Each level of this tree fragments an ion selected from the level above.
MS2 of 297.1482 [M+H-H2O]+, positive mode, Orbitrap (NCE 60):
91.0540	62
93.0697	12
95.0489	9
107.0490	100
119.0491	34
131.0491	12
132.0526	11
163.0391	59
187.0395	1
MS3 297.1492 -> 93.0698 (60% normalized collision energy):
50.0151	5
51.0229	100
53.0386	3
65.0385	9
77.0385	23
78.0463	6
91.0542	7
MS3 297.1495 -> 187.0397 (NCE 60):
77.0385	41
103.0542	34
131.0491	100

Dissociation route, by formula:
C19H21O3+ -(C12H12O3)-> C7H9+
Which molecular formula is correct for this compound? C19H22O4. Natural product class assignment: Shikimates and Phenylpropanoids; Coumarins. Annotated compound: Anisocoumarin h. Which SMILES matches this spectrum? C(C=C(C)CC(O)C=C(C)C)Oc1ccc2ccc(=O)oc2c1.
